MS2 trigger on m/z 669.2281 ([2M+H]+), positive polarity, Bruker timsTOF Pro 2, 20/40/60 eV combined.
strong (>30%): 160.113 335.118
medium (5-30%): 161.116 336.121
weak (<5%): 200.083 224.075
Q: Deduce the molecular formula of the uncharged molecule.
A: C15H18N4O3S
Q: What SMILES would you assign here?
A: O=C(NCc1ccc(S(=O)(=O)N2CCCC2)cc1)c1cc[nH]n1
Q: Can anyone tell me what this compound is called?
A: N-{[4-(pyrrolidine-1-sulfonyl)phenyl]methyl}-1H-pyrazole-3-carboxamide
